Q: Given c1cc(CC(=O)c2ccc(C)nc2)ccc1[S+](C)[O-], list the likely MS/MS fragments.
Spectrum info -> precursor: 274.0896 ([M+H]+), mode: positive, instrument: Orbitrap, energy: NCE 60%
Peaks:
strong (>30%): 93.0569 [C6H7N+] 120.0439 [C7H6NO+]
medium (5-30%): 92.0490 [C6H6N+] 110.0596 122.0181 [C7H6S+] 125.0467 139.0209 [C7H7OS+] 211.0992 [C14H13NO+]
weak (<5%): 65.0382 137.0418 [C8H9S+] 259.0663 [C14H13NO2S+]
